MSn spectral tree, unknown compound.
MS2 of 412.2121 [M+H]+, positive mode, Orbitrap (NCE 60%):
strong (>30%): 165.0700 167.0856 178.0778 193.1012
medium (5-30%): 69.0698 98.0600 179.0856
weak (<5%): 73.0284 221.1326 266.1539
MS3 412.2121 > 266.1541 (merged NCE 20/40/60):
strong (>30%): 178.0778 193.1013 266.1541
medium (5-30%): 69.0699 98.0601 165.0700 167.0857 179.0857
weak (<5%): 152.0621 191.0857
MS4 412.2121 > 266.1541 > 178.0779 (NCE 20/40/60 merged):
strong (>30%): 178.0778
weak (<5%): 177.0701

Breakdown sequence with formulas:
C24H30NO5+ -(C6H10O4)-> C18H20NO+ -(C4H10NO)-> C14H10+
- Formula: C24H29NO5
- Which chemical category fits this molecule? Biphenyls and derivatives
- Structure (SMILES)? C(=O)(O)CCC(=O)NC(Cc1ccc(-c2ccccc2)cc1)CC(C)C(=O)OCC
- Common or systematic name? Sacubitril
